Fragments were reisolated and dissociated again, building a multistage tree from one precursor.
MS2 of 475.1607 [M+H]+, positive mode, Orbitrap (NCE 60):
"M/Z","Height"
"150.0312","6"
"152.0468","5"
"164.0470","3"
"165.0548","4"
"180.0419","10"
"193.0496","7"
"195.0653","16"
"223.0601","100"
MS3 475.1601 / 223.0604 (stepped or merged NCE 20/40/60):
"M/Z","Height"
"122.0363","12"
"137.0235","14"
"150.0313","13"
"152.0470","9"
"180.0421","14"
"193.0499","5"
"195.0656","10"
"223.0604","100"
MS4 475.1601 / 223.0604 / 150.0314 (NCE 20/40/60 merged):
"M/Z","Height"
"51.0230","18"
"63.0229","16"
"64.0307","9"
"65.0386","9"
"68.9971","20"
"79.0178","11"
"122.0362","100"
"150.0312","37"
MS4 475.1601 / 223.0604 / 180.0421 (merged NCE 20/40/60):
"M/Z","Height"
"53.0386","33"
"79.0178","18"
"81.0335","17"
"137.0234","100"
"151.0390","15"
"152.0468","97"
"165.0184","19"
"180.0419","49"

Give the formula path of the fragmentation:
C24H27O10+, minus C13H16O5 gives C11H11O5+, minus C3H5O2 gives C8H6O3+
C24H27O10+, minus C13H16O5 gives C11H11O5+, minus C2H3O gives C9H8O4+
Proposed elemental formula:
C24H26O10
Annotated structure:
O=C(OC)c1cc(OC)cc(OC)c1C(=O)c1c(OC)cc2c(c1O)C1CCC(O)C(C)(O2)O1
